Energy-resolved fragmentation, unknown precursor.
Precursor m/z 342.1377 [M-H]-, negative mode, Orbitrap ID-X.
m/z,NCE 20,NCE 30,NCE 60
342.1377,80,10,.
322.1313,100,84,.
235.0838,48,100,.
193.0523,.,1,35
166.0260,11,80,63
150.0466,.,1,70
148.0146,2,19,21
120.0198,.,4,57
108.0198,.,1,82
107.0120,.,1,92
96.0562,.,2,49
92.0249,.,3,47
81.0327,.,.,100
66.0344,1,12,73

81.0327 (C3H3N3-) becomes the base peak at high energy, while 322.1313 (C14H17FN5O3-) holds that role at low energy.
FRAGMENTS	322.1313 C14H17FN5O3-, 235.0838 C10H11N4O3-, 148.0146 C6H2N3O2-, 120.0198 C5H2N3O-, 108.0198 C4H2N3O-, 107.0120 C4HN3O-, 96.0562 C4H6N3-, 92.0249 C4H2N3-
FORMULA	C14H19F2N5O3
SMILES	O=C(Cn1cc(NC(=O)N2CCC(F)(F)C2)cn1)N1CCOCC1
